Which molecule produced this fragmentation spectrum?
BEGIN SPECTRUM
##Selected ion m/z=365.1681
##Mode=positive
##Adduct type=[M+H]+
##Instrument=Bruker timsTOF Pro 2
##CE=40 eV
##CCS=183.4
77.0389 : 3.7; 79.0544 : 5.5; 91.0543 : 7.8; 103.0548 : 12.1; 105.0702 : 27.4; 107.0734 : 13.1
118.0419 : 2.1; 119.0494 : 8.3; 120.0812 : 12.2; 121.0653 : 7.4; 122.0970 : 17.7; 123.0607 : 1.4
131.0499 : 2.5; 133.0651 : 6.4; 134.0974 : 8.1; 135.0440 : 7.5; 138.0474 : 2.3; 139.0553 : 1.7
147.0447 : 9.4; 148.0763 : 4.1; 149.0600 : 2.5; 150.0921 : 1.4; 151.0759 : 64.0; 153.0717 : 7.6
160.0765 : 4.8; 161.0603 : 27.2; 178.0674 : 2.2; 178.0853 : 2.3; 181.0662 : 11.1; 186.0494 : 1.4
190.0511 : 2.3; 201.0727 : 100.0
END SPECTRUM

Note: [M+H]+ assumed; M = 365.1681 - 1.0073 = 364.1608 Da.
10 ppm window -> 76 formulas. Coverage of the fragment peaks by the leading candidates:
C14H20N8O4 +0.2 ppm, 100%
C16H23F3N2O4 -0.5 ppm, 100%
C19H22F2N2O3 +2.7 ppm, 100%
Equally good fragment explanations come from C19H22F2N2O3 and C14H20N8O4. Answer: C19H22F2N2O3, with +2.7 ppm error and RDBE 9.
Annotated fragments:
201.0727 C10H11F2O2+, loss of C9H12N2O
122.0970 C8H12N+, loss of C11H11F2NO3
120.0812 C8H10N+, loss of C11H13F2NO3
107.0734 C7H9N+, loss of C12H14F2NO3
105.0702 C8H9+, loss of C11H14F2N2O3
Annotation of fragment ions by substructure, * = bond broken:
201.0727 *CCc1ccc(OC(F)F)c(OC)c1
122.0970 *Nc1ccc(C)cc1C
120.0812 *Nc1ccc(C)cc1C
105.0702 *c1ccc(C)cc1C
The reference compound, COc1cc(CCNC(=O)Nc2ccc(C)cc2C)ccc1OC(F)F, has the formula C19H22F2N2O3.
